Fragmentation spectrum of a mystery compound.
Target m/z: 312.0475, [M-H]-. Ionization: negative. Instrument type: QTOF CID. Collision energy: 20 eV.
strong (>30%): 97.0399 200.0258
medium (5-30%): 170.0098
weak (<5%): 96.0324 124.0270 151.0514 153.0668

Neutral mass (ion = [M-H]-): 312.0475 + 1.0073 = 313.0548 Da.
Elemental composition C12H15N3O3S2 (-2.3 ppm, RDBE 7), picked from 68 formulas within 10 ppm.
How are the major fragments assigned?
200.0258 C7H8N2O3S-, loss of C5H6NS
170.0098 C7H8NS2-, loss of C5H6N2O3
153.0668 C7H9N2O2-, loss of C5H5NOS2
151.0514 C7H7N2O2-, loss of C5H7NOS2
97.0399 C4H5N2O-, loss of C8H9NO2S2
Proposed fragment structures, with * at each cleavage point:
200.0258 *S(=O)C(C)C(=O)Nc1cc(C)no1
153.0668 *C(C)C(=O)Nc1cc(C)no1
151.0514 *C(C)C(=O)Nc1cc(C)no1
97.0399 *Nc1cc(C)no1
It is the C12H15N3O3S2 compound drawn as Cc1cc(NC(=O)C(C)S(=O)Cc2csc(C)n2)on1.
Be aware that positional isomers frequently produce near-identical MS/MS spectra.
